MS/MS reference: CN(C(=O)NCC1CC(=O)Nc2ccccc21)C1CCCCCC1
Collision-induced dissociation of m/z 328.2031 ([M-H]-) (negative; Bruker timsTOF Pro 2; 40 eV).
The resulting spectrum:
**High (> 30 %)** 144.047 [C9H6NO-], 146.060 [C9H8NO-]
**Mid (5–30 %)** 128.050 [C9H6N-], 201.066 [C11H9N2O2-]
